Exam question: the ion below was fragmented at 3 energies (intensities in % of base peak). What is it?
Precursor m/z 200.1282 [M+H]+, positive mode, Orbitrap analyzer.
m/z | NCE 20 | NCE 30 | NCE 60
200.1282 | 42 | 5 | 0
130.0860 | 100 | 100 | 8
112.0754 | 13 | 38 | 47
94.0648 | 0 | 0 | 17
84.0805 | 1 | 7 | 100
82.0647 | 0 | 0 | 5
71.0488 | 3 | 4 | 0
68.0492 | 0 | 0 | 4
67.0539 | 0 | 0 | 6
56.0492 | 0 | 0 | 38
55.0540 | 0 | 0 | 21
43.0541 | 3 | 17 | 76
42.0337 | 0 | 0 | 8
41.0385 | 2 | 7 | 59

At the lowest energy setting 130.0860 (C6H12NO2+) is the base peak; at the highest, 84.0805 (C5H10N+) is.
Which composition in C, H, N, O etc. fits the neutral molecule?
C10H17NO3
Which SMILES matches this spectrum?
CC(C)C(=O)N1CCC(C(=O)O)CC1
